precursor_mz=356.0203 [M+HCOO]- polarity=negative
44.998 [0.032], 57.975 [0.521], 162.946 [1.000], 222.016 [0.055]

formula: C12H13N3OS3
fragments: 162.946 C3H3N2S3-
groups: amide; thioether; benzene ring
smiles: O=C(CCSc1nc(SC)ns1)Nc1ccccc1
instrument: Orbitrap ID-X
collision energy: merged NCE 15/20/60
